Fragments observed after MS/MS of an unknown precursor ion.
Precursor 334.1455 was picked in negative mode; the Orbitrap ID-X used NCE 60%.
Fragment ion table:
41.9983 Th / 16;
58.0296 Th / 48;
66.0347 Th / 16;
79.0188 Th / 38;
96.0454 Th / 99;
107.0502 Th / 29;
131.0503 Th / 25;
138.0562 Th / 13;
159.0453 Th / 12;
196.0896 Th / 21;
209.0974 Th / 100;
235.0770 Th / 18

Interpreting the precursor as [M-H]- gives M = 334.1455 + 1.0073, i.e. 335.1528 Da.
22 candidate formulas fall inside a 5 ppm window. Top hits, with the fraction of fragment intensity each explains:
C12H23FN5O3P +1.6 ppm, 97%
C21H21NO3 +1.9 ppm, 100%
C11H19F2N7O3 +3.1 ppm, 97%
C15H22N5O2P +5.0 ppm, 100%
Coverage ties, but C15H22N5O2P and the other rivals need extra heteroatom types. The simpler C21H21NO3 is right (+1.9 ppm; RDBE 12).
Interpreting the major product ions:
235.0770 C16H11O2-, loss of C5H9NO
209.0974 C15H13O-, loss of C6H7NO2
196.0896 C14H12O-, loss of C7H8NO2
131.0503 C9H7O-, loss of C12H13NO2
107.0502 C7H7O-, loss of C14H13NO2
96.0454 C5H6NO-, loss of C16H14O2
79.0188 C5H3O-, loss of C16H17NO2
66.0347 C4H4N-, loss of C17H16O3
58.0296 C2H4NO-, loss of C19H16O2
Proposed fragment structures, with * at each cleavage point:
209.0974 *CC(c1ccccc1)c1cc(C)ccc1O
196.0896 *C(c1ccccc1)c1cc(C)ccc1O
131.0503 *C(=O)CC(*)c1ccccc1
107.0502 *c1cc(C)ccc1O
Assigned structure Cc1ccc(O)c(C(CC(=O)NCc2ccco2)c2ccccc2)c1; molecular formula C21H21NO3.
Positional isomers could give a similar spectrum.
